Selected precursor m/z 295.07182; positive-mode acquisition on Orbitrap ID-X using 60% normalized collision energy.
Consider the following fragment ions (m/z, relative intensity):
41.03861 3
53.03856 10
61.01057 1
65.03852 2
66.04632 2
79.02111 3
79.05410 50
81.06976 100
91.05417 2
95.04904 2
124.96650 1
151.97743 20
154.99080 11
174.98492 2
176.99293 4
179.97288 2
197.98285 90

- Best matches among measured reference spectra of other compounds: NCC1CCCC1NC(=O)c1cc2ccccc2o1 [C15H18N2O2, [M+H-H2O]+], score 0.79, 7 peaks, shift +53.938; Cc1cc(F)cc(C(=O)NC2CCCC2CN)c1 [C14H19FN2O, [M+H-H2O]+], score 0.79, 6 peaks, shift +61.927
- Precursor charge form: [M+H]+
- Molecular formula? C11H13F3N2O2S
- Composition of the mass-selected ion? C11H14F3N2O2S+
- SMILES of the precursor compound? OC1(CNC(=O)c2ncsc2C(F)(F)F)CCCC1
- Putative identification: N-[(1-hydroxycyclopentyl)methyl]-5-(trifluoromethyl)-1,3-thiazole-4-carboxamide
